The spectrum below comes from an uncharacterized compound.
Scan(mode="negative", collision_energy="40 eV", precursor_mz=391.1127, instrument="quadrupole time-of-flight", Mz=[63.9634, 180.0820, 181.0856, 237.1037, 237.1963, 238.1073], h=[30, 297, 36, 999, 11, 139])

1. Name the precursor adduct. [M-H]-
2. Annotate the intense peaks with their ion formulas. 237.1037 C15H13N2O-, 180.0820 C13H10N-
3. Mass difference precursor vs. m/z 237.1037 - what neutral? C7H6O2S
4. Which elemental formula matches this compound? C22H20N2O3S
5. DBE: 14
6. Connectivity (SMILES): O=C(CNS(=O)(=O)Cc1ccccc1)Nc1ccc2c(c1)Cc1ccccc1-2
